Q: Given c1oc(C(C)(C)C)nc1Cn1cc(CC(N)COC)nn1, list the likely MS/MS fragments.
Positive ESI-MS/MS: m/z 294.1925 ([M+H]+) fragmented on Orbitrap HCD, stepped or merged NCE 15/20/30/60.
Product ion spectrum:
Peak m/z: 41.0385; 54.0336; 57.0696; 69.0696; 74.0597; 80.0492; 82.0284; 96.0441; 100.0390; 110.0961; 112.0755; 138.0911; 193.1335; 223.1443; 262.1662; 294.1927
rel_int: 4; 30; 74; 5; 4; 7; 16; 4; 3; 4; 3; 93; 4; 3; 11; 100
